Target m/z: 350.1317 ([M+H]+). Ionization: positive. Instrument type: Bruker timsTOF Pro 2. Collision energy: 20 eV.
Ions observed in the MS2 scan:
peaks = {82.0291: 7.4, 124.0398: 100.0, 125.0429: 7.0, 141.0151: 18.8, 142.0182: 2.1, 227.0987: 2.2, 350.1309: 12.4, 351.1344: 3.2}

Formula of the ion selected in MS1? C17H18F2N3O3+
Major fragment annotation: 141.0151 C7H3F2O+, 124.0398 C6H6NO2+, 82.0291 C4H4NO+
Annotate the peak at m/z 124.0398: C6H6NO2+
What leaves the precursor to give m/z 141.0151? C10H15N3O2
Formula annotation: C17H17F2N3O3
Suggested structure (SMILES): C(=O)(c1c(C)noc1C)N1CCN(C(=O)c2ccc(F)cc2F)CC1
